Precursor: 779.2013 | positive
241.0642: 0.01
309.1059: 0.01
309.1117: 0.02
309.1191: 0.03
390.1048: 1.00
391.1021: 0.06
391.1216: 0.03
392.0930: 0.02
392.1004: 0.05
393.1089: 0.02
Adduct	[2M+H]+
Formula	C17H19N5O2S2
Precursor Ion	C34H39N10O4S4+
Instrument	Bruker timsTOF Pro 2
Collision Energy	60 eV
Ccs	267.1
